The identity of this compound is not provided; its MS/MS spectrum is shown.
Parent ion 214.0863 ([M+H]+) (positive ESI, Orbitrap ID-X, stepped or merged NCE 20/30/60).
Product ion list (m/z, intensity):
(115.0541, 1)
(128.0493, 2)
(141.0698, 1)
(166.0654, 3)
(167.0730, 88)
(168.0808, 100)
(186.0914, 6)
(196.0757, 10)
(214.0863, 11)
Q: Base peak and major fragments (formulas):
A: 196.0757 C13H10NO+, 186.0914 C12H12NO+, 168.0808 C12H10N+, 167.0730 C12H9N+
Q: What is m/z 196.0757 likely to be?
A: C13H10NO+
Q: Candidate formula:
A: C13H11NO2
Q: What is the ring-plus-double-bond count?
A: 9
Q: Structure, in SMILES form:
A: O=C(O)c1nc2ccccc2cc1C1CC1
Q: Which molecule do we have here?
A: 3-Cyclopropylquinoline-2-carboxylic acid
